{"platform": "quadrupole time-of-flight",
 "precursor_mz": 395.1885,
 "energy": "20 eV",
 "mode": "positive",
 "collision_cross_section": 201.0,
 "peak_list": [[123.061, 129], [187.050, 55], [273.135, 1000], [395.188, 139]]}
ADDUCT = [M+H]+
FORMULA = C22H23FN4O2
PRECURSOR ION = C22H24FN4O2+
FRAGMENTS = 273.135 C14H17N4O2+; 187.050 C10H7N2O2+; 123.061 C8H8F+
SMILES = Cc1nnc(-c2cccc(C(=O)N3CCN(C(C)c4cccc(F)c4)CC3)c2)o1
